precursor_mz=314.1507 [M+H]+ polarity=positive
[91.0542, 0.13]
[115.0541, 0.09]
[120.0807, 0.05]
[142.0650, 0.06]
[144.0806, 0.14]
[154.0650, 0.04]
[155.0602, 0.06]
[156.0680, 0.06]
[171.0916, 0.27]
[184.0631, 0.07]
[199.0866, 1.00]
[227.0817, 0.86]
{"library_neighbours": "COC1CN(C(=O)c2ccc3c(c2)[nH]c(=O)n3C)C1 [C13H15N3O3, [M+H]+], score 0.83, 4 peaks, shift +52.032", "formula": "C17H19N3O3", "fragments": "227.0817 C13H11N2O2+, 199.0866 C12H11N2O+, 184.0631 C11H8N2O+, 171.0916 C11H11N2+, 91.0542 C7H7+", "groups": "amide, benzene ring, morpholine", "smiles": "Cc1ccccc1-c1ccc(=O)n(CC(=O)N2CCOCC2)n1", "instrument": "Orbitrap ID-X, MSn scans merged into one pseudo-MS2", "collision_energy": "stepped or merged NCE 15/20/40/60"}
